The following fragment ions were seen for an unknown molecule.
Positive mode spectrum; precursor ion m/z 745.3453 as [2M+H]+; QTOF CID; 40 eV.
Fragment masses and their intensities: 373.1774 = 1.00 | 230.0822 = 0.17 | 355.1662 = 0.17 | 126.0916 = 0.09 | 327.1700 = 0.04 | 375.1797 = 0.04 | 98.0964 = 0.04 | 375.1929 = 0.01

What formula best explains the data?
C20H24N2O5
Output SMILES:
CCCCN1C(=O)c2ccc(C(=O)N3CC(C(=O)O)CCC3C)cc2C1=O
Common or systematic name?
1-(2-butyl-1,3-dioxo-2,3-dihydro-1H-isoindole-5-carbonyl)-6-methylpiperidine-3-carboxylic acid
